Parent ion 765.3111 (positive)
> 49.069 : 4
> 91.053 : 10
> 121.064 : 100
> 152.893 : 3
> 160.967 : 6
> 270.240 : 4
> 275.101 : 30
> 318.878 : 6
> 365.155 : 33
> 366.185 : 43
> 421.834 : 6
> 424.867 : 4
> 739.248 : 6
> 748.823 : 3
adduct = [2M+H]+
formula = C21H22N2O5
diagnostic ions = 121.064 = methoxybenzyl, 91.053 = benzyl/tropylium
rdbe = 12
smiles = O=C(O)c1cccc(CNC(=O)C2CC(=O)N(Cc3ccc(OC)cc3)C2)c1
instrument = Bruker timsTOF Pro 2
collision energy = 60 eV
ccs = 260.2
